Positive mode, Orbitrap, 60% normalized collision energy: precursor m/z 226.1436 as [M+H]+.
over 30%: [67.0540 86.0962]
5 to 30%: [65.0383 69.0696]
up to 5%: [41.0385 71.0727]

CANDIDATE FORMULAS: C10H21F2NS (+0.2 ppm), C12H19NO3 (-0.8 ppm), C7H20ClN5O (+3.0 ppm), C6H20N5O2P (+3.8 ppm)
FORMULA: C12H19NO3
PRECURSOR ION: C12H20NO3+
GROUPS: carboxylic acid, amide
SMILES: CC(C)(C)C(NC(=O)C1CC=CC1)C(=O)O
